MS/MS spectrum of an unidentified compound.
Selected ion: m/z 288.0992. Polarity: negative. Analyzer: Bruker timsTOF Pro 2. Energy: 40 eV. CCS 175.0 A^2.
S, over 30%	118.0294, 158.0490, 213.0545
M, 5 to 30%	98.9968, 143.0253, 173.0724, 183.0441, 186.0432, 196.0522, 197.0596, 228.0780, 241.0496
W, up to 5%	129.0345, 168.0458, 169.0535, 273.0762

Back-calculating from [M-H]-, 288.0992 + 1.0073 yields a neutral mass of 289.1065 Da.
Accurate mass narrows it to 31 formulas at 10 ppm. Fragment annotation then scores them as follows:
C14H15N3O4 +0.8 ppm, 100%
C8H16N7O3P +4.3 ppm, 94%
C12H20NO5P -5.0 ppm, 95%
C12H12FN7O -7.8 ppm, 98%
m/z 98.9968 unexplained by C12H12FN7O; explained by C14H15N3O4 as C3HNO3-.
Fragment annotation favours C14H15N3O4, with a +0.8 ppm error and RDBE of 9.
Major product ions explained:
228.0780 C12H10N3O2-, loss of C2H4O2
196.0522 C11H6N3O-, loss of C3H8O3
186.0432 C10H6N2O2-, loss of C4H8NO2
173.0724 C10H9N2O-, loss of C4H5NO3
158.0490 C9H6N2O-, loss of C5H8NO3
The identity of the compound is COC(=O)CNC(=O)c1cc(-c2ccc(OC)cc2)n[nH]1, formula C14H15N3O4.
